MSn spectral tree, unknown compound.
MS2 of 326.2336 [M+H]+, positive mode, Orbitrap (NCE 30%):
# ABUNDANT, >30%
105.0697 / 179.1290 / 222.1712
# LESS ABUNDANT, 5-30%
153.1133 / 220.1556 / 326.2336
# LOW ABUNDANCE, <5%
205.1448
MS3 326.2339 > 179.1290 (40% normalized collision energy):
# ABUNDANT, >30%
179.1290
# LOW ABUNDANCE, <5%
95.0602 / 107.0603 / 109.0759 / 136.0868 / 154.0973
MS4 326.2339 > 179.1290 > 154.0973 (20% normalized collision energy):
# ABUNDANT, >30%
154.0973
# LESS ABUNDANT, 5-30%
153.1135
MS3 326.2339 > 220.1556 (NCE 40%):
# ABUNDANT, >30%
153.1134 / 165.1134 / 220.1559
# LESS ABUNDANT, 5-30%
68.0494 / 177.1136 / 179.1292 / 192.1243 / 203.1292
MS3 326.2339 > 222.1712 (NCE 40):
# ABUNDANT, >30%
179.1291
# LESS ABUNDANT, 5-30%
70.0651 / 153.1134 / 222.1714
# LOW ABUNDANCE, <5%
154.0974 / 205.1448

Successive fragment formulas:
C19H28N5+ -(C10H13N)-> C9H15N4+
C19H28N5+ -(C8H10)-> C11H18N5+
C19H28N5+ -(C8H8)-> C11H20N5+
Q: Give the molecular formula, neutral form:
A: C19H27N5
Q: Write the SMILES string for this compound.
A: Cc1cc(N(C)C)nc(N2CCN(C(C)c3ccccc3)CC2)n1
Q: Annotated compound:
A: N,N,6-trimethyl-2-[4-(1-phenylethyl)piperazin-1-yl]pyrimidin-4-amine
